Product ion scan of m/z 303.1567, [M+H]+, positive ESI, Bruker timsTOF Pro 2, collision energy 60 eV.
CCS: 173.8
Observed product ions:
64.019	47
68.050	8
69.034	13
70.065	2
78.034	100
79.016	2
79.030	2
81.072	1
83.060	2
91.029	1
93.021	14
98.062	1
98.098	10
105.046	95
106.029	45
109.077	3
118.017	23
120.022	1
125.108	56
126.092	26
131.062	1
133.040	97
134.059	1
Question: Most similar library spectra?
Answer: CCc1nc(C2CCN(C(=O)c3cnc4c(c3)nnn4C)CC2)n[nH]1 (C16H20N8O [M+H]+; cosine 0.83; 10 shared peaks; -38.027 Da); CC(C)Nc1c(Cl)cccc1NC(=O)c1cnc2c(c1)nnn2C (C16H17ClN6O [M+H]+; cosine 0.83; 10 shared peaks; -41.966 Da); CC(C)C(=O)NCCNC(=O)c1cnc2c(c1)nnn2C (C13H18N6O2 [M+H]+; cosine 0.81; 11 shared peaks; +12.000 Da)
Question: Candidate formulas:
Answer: C14H18N6O2 (+1.0 ppm), C12H23N4O3P (-4.5 ppm), C16H24F2OS (-7.2 ppm), C8H23ClN6O4 (+8.2 ppm); 30 CHNOPSFCl formulas within 10 ppm
Question: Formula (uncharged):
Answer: C14H18N6O2
Question: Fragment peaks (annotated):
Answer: 133.040 C7H5N2O+; 126.092 C7H12NO+; 125.108 C7H13N2+; 106.029 C6H4NO+; 105.046 C6H5N2+; 78.034 C5H4N+; 69.034 C4H5O+; 64.019 C4H2N+
Question: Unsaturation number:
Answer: 9
Question: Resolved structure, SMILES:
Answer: CC(CN1CCCC1=O)NC(=O)c1cnc2c(c1)nnn2C
